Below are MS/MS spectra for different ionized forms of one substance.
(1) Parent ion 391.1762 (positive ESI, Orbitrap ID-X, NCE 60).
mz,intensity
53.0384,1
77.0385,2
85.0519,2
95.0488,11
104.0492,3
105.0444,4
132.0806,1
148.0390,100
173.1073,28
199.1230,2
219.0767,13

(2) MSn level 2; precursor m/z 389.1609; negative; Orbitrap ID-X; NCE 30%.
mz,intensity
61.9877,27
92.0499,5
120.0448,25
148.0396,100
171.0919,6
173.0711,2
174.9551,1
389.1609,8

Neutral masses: 390.1689 from 391.1762 as [M+H]+, 390.1682 from 389.1609 as [M-H]-.
1. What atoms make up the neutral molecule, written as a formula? C22H22N4O3
2. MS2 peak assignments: from the [M-H]- precursor, 171.0919 C11H11N2-, 148.0396 C8H6NO2-, 120.0448 C7H6NO-, 92.0499 C6H6N-
3. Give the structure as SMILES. n1c(C)c(-c2ccccc2)c(C)n1CCNC(=O)Cn1c(=O)oc2ccccc21
